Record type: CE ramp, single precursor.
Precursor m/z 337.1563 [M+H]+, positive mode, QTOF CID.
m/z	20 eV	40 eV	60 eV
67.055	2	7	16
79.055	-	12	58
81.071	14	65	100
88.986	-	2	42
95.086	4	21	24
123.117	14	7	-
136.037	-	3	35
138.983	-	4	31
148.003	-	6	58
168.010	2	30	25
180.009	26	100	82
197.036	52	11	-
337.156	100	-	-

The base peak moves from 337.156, C15H24F3N2OS+, at the lowest energy to 81.071, C6H9+, at the highest.
Formula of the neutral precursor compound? C15H23F3N2OS. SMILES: Cc1nc(C(F)(F)F)c(CNC(CCO)C2CCCCC2)s1.
